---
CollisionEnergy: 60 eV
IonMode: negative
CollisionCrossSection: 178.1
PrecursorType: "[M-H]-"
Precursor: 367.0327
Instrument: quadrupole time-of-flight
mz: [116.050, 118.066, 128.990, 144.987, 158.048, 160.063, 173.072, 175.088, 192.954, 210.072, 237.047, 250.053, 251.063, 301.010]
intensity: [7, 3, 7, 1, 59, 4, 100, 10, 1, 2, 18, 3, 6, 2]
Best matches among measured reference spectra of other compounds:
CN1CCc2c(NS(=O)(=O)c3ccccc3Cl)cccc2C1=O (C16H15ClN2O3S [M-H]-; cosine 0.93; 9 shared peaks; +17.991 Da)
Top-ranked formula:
C16H14ClFN2O3S
Fragment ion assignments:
175.088 C10H11N2O-, 173.072 C10H9N2O-, 160.063 C9H8N2O-, 158.048 C9H6N2O-, 116.050 C8H6N-
Hydrogen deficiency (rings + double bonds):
10
Structure, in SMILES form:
CN1CCc2c(NS(=O)(=O)c3cc(F)ccc3Cl)cccc2C1=O
